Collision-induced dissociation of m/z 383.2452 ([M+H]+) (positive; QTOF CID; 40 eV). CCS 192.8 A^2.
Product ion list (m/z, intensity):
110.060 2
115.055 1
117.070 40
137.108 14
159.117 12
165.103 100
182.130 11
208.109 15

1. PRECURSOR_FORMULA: C22H31N4O2+
2. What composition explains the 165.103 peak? C9H13N2O+
3. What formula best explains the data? C22H30N4O2
4. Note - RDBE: 10
5. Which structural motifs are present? urea; benzene ring
6. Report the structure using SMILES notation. CCc1n[nH]c(=O)c(CNC(=O)NC2c3ccccc3CCCC2C)c1CC
